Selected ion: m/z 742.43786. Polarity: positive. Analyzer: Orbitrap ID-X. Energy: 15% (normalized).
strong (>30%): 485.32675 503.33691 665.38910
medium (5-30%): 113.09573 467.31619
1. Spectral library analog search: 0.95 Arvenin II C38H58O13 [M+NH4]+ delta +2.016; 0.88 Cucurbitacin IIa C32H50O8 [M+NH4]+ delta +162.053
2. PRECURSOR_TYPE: [M+NH4]+
3. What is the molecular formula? C38H60O13
4. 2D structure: CC(=O)OC(C)(C)CCC(=O)C(C)(O)C1C(O)CC2(C)C3CC=C4C(CC(O)C(OC5OC(CO)C(O)C(O)C5O)C4(C)C)C3(C)C(=O)CC12C
